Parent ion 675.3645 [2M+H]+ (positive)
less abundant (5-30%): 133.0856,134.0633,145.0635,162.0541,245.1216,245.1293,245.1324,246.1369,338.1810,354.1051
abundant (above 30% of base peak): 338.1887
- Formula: C20H23N3O2
- Product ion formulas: 245.1293 C14H17N2O2+; 162.0541 C9H8NO2+; 145.0635 C10H9O+
- Enter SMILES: CNC(=O)c1cccc(C(=O)N2CCCC(Nc3ccccc3)C2)c1
- Compound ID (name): N-methyl-3-[3-(phenylamino)piperidine-1-carbonyl]benzamide
- Instrument: Bruker timsTOF Pro 2
- Energy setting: 40 eV
- Collision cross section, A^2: 247.1
